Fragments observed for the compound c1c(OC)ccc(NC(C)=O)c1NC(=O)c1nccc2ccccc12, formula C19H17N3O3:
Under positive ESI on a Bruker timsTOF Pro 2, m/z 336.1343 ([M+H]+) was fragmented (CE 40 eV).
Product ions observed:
mz,intensity
276.114,100
261.090,32
233.095,6
163.087,8
148.063,7
128.050,46
122.060,3
